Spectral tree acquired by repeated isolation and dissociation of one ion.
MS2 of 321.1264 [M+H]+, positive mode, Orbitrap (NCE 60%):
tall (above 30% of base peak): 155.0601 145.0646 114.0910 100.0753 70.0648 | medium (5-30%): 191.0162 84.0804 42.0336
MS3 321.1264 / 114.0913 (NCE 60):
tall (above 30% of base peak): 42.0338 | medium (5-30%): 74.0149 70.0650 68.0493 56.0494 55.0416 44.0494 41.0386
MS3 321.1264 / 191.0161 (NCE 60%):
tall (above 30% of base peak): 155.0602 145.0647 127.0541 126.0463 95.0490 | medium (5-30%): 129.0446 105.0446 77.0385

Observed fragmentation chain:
C16H21N2O3S+, minus C10H9NO2S gives C6H12NO+
C16H21N2O3S+, minus C6H14N2O gives C10H7O2S+
{"formula": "C16H20N2O3S", "smiles": "O=S(=O)(NCCN1CCOCC1)c1ccc2ccccc2c1"}
